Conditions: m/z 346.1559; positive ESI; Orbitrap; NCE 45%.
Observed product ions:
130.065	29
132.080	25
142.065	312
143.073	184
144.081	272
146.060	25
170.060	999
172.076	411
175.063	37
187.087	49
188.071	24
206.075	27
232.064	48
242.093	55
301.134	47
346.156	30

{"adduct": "[M+H]+", "neutral_mass": "345.1477", "precursor_ion": "C21H20N3O2+", "fragments": "242.093 C13H12N3O2+, 232.064 C15H8N2O+, 187.087 C11H11N2O+, 172.076 C11H10NO+, 170.060 C11H8NO+, 144.081 C10H10N+, 143.073 C10H9N+, 142.065 C10H8N+", "formula": "C21H19N3O2", "rdbe": "14", "groups": "amide; benzene ring; pyridine", "smiles": "Cc1ccnc2ccc(C(=O)N3Cc4ccccc4CC3C(N)=O)cc12"}
